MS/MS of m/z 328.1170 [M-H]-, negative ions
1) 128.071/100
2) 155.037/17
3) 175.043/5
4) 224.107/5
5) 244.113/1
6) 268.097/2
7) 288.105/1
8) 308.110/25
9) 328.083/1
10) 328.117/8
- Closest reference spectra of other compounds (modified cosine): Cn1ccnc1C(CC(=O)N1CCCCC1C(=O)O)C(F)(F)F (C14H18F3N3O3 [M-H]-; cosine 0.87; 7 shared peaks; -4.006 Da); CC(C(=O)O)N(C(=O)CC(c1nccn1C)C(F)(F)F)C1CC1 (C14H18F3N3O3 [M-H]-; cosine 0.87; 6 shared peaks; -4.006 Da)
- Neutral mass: 329.1239
- Candidate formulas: C16H18F3NO3 (+1.2 ppm), C14H20F5NS (+1.9 ppm), C19H17F2NO2 (+4.7 ppm); 26 CHNOPSFCl formulas within 5 ppm
- Formula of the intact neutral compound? C16H18F3NO3
- What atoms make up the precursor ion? C16H17F3NO3-
- Formula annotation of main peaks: 308.110 C16H16F2NO3-; 224.107 C15H14NO-; 128.071 C6H10NO2-
- Give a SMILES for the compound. O=C(O)C1CCCN(C(=O)CC(c2ccccc2)C(F)(F)F)C1
- Instrument: Orbitrap ID-X
- CE: stepped or merged NCE 20/30/60
